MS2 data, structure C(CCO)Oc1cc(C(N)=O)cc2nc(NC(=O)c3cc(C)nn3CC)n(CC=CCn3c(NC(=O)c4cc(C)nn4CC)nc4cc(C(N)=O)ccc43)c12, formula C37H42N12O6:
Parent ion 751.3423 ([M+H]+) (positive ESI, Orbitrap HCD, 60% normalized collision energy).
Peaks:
1) 109.0396 [28]
2) 111.0917 [10]
3) 127.0502 [62]
4) 135.0552 [11]
5) 137.0709 [100]
6) 163.0868 [10]
7) 186.0302 [11]
8) 296.1155 [10]
